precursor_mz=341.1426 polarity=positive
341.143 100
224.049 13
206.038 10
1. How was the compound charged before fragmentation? [M+H]+
2. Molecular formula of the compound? C18H20N4OS
3. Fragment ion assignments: 206.038 C9H8N3OS+
4. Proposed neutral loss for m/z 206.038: C9H13N
5. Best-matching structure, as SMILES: Cc1nc(C)c(-c2cc(C(=O)NCCCc3ccccc3)n[nH]2)s1
6. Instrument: Orbitrap ID-X
7. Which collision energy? NCE 20
